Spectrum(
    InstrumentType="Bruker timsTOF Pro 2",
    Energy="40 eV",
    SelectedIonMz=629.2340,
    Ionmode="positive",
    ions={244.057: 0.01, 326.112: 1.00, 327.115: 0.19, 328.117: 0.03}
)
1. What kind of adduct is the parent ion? [2M+Na]+
2. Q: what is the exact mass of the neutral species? 303.1219
3. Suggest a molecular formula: C15H17N3O4
4. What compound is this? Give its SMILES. COc1cccc(C(=O)NCc2nc(C3CC3)no2)c1OC
5. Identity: N-[(3-cyclopropyl-1,2,4-oxadiazol-5-yl)methyl]-2,3-dimethoxybenzamide
